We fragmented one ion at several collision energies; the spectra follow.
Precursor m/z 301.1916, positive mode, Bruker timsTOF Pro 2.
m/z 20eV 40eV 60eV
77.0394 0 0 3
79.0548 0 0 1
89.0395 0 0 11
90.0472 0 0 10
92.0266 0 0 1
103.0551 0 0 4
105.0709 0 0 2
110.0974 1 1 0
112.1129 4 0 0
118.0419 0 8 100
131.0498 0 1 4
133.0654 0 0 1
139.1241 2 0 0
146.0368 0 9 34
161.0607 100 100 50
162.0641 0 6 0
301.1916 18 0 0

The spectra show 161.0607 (C10H9O2+) as the strongest signal at low energy, with 118.0419 (C8H6O+) taking its place at high energy.
ADDUCT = [M+H]+
FORMULA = C18H24N2O2
SMILES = COc1ccc2oc(CNCC3CCN(C4CC4)C3)cc2c1
